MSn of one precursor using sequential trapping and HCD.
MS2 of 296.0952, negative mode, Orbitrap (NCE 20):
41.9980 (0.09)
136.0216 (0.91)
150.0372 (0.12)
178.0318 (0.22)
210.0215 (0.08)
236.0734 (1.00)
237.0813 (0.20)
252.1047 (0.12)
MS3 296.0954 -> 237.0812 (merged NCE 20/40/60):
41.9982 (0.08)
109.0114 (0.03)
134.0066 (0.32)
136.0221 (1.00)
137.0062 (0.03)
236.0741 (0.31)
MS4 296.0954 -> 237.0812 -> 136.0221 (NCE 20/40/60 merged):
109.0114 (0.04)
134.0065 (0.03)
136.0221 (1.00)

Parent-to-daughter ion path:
C14H18NO4S- -(C2H3O2)-> C12H15NO2S- -(C5H9O2)-> C7H6NS-
1. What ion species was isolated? [M-H]-
2. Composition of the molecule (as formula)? C14H19NO4S
3. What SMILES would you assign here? CSc1ccc(C(NC(=O)OC(C)(C)C)C(=O)O)cc1
